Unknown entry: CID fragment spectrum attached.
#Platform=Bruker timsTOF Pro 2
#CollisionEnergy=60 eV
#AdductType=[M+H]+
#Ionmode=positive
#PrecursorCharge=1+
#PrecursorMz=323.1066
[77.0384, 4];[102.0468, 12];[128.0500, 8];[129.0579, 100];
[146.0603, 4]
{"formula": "C15H18N2O4S", "name": "[5-methyl-4-(quinoline-5-sulfonyl)morpholin-2-yl]methanol", "smiles": "OCC1CN(S(=O)(=O)c2cccc3ncccc23)C(C)CO1"}
